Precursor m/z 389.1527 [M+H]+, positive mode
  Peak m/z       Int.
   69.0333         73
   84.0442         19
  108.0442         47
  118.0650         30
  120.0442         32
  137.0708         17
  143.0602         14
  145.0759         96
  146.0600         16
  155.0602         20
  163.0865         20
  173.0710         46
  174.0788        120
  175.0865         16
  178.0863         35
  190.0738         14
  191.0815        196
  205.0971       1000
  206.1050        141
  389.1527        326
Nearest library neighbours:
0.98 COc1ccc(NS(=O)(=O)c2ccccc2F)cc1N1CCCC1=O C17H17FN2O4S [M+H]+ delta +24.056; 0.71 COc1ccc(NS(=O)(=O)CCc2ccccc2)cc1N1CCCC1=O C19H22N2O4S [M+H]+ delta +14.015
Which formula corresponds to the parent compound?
C20H24N2O4S
What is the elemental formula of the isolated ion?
C20H25N2O4S+
Peak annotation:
206.1050 C11H14N2O2+, 205.0971 C11H13N2O2+, 191.0815 C10H11N2O2+
What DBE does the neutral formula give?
10
Proposed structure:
C1CCN(c2cc(NS(=O)(=O)c3c(C)cc(C)cc3C)ccc2OC)C1=O
Which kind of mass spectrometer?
Orbitrap ID-X
CE:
stepped or merged NCE 20/30/60
